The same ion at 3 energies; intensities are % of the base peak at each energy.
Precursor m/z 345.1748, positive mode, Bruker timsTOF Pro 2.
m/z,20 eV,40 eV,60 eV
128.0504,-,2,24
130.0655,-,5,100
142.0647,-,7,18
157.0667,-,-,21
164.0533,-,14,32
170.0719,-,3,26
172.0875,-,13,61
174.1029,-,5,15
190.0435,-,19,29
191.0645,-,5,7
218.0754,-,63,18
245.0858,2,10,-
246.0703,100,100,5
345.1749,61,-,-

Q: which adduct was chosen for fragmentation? [M+H]+
Key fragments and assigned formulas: 246.0703 C12H12N3OS+; 245.0858 C12H13N4S+; 218.0754 C11H12N3S+; 190.0435 C9H8N3S+; 174.1029 C10H12N3+; 172.0875 C10H10N3+; 170.0719 C10H8N3+; 157.0667 C8H13OS+
Elemental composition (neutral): C18H24N4OS
Molecular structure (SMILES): CCc1ccccc1-n1cnnc1SCC(=O)NC1CCCCC1
